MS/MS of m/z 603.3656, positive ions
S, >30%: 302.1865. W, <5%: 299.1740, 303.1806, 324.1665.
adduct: [2M+H]+
formula: C17H23N3O2
instrument: Bruker timsTOF Pro 2
collision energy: 20 eV
ccs: 236.9
